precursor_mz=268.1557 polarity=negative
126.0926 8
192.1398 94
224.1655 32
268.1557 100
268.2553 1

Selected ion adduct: [M-H]-. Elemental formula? C14H23NO4. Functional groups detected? carboxylic acid; amide; methoxy; pyrrolidine. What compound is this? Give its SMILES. COCC1(C(=O)O)CCN(C(=O)C2(C)CCCC2)C1. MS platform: Bruker timsTOF Pro 2. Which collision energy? stepped 20/40/60 eV. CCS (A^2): 168.3.
